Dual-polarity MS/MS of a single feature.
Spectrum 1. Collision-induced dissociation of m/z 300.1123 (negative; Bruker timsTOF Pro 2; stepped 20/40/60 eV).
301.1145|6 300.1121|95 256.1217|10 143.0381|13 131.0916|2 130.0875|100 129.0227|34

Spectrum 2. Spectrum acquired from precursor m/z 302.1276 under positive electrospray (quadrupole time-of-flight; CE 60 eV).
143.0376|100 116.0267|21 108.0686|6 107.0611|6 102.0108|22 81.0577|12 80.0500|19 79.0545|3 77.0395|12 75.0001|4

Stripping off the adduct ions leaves 301.1196 from 300.1123 as [M-H]-; 301.1203 from 302.1276 as [M+H]+.
Formula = C13H20ClN3O3
Fragments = from the [M-H]- precursor, 256.1217 C12H19ClN3O-, 143.0381 C6H8ClN2-, 130.0875 C6H12NO2-, 129.0227 C5H6ClN2-
Smiles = Cc1nn(CC(=O)NC(CC(C)C)C(=O)O)c(C)c1Cl
Name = (2R)-2-[2-(4-chloro-3,5-dimethyl-1H-pyrazol-1-yl)acetamido]-4-methylpentanoic acid
